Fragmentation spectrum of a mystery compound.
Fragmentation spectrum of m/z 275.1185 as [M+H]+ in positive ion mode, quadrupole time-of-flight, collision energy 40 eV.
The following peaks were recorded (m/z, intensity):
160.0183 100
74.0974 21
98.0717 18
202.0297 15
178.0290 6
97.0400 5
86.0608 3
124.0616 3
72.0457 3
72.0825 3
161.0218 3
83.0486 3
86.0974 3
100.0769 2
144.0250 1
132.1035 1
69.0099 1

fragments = 202.0297 C6H8N3O3S+, 160.0183 C4H6N3O2S+, 98.0717 C4H8N3+, 86.0608 C4H8NO+, 74.0974 C4H12N+
neutral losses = C4H11N (diethylamine) to 202.0297
formula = C10H18N4O3S
smiles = CCc1nnc(S(=O)(=O)CC(=O)N(CC)CC)[nH]1
